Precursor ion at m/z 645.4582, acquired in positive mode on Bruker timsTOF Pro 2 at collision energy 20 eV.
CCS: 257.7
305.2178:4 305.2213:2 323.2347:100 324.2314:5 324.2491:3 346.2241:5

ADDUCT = [2M+H]+
FORMULA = C18H30N2O3
FRAGMENTS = 323.2347 C18H31N2O3+
SMILES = N(C(=O)C(C)NC(=O)C12CC3CC(CC(C3)C1)C2)C(C)(C)CO
NAME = 2-[(adamantan-1-yl)formamido]-N-(1-hydroxy-2-methylpropan-2-yl)propanamide
